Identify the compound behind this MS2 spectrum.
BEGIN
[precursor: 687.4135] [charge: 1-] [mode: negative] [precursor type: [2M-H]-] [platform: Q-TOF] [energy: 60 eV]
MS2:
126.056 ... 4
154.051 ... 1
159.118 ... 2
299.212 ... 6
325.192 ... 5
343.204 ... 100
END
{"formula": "C20H28N2O3", "groups": "carboxylic acid, amide, tertiary amine, benzene ring, pyrrolidine", "smiles": "O=C(CN1CCCC1C(=O)O)NCC1(c2ccccc2)CCCCC1", "name": "(2R)-1-({[(1-phenylcyclohexyl)methyl]carbamoyl}methyl)pyrrolidine-2-carboxylic acid"}
